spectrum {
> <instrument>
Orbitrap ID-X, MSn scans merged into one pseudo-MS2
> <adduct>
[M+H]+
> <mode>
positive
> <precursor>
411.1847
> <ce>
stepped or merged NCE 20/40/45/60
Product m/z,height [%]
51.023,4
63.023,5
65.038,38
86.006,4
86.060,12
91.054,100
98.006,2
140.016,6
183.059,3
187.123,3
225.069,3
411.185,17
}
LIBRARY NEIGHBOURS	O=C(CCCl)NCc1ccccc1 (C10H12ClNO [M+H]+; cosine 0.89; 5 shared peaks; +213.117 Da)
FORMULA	C22H26N4O2S
DIAGNOSTIC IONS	91.054 = benzyl/tropylium
SMILES	Cc1nn(Cc2ccccc2)c(C)c1C1COCCN1C(=O)CCc1cncs1
